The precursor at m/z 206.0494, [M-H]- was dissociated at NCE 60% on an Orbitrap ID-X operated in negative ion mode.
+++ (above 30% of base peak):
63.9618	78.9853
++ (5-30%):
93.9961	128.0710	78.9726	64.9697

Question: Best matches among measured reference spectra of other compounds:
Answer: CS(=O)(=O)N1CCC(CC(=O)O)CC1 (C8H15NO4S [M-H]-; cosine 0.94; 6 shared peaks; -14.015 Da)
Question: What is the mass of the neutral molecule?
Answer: 207.0565
Question: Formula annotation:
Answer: C7H13NO4S
Question: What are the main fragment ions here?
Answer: 78.9853 CH3O2S-; 64.9697 HO2S-; 63.9618 O2S-
Question: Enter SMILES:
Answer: CS(=O)(=O)N1CCC(C(=O)O)CC1
